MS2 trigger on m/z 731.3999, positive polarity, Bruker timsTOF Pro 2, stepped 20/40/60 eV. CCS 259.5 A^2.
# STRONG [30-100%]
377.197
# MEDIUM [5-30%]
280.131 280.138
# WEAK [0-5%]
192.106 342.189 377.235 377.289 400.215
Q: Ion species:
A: [2M+Na]+
Q: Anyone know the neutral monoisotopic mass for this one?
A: 354.2056
Q: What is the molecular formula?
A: C20H26N4O2
Q: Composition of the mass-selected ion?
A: C40H52N8NaO4+
Q: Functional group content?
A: amide; alcohol; benzene ring; piperidine
Q: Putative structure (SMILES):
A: Cn1cnnc1CC1(O)CCCN(C(=O)Cc2cccc(C3CC3)c2)C1
